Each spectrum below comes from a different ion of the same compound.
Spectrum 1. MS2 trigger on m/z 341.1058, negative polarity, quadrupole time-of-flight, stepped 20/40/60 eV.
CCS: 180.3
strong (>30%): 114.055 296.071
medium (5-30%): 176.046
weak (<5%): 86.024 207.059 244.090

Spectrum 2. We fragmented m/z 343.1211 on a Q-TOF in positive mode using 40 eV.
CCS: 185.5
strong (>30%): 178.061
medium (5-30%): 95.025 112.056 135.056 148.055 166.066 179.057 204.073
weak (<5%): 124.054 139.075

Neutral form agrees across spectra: 342.1131 from 341.1058 as [M-H]-; 342.1138 from 343.1211 as [M+H]+.
Which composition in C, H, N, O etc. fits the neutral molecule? C17H15FN4O3
Fragment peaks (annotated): from the [M+H]+ precursor, 178.061 C8H8N3O2+; 148.055 C9H7FN+; 124.054 C7H7FN+; 112.056 C6H7FN+
Inferred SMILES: N#Cc1cn(C2CC2)c(=O)n(CCC(=O)Nc2cccc(F)c2)c1=O
